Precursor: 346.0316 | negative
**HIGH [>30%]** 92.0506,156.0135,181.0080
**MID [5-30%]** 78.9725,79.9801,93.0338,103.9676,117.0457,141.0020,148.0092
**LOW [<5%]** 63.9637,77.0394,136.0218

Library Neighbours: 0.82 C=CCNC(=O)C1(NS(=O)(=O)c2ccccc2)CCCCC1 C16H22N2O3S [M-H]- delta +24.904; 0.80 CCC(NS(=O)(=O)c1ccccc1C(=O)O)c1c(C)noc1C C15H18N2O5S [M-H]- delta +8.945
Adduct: [M-H]-
Formula: C15H13N3O3S2
Fragments: 156.0135 C6H6NO2S-; 141.0020 C6H5O2S-; 77.0394 C6H5-
Smiles: S(=O)(=O)(c1ccccc1)N(CC(N)=O)c1nc2ccccc2s1
Instrument: Bruker timsTOF Pro 2
Collision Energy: 60 eV
Ccs: 172.3
